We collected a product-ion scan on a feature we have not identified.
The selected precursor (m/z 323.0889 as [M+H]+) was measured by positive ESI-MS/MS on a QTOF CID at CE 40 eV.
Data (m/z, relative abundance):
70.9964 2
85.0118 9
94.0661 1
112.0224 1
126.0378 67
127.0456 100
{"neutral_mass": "322.0810", "precursor_ion": "C15H19N2O2S2+", "fragments": "127.0456 C6H9NS+, 126.0378 C6H8NS+", "formula": "C15H18N2O2S2", "rdbe": "8", "groups": "amide, thioether, benzene ring, thiazole", "smiles": "CSCC(=O)Nc1ccc(OCc2sc(C)nc2C)cc1"}
